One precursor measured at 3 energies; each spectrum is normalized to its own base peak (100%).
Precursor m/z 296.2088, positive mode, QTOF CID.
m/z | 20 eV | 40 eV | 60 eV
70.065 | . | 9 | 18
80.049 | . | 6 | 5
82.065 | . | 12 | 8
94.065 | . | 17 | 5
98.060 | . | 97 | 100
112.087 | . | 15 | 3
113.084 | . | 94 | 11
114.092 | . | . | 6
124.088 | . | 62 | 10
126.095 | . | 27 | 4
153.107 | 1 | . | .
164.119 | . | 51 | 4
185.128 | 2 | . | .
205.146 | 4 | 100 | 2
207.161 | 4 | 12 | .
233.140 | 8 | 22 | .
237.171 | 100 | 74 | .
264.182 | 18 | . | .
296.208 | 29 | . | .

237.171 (C12H21N4O+) is most intense at low collision energy but is overtaken by 98.060 (C5H8NO+) at high collision energy.
1. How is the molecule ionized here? [M+H]+
2. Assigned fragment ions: 264.182 C13H22N5O+; 237.171 C12H21N4O+; 233.140 C12H17N4O+; 207.161 C11H19N4+; 205.146 C11H17N4+; 164.119 C9H14N3+; 124.088 C6H10N3+; 112.087 C5H10N3+
3. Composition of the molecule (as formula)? C14H25N5O2
4. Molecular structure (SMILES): CNC(=O)C1(COC)CCCN1Cc1n[nH]c(C(C)C)n1
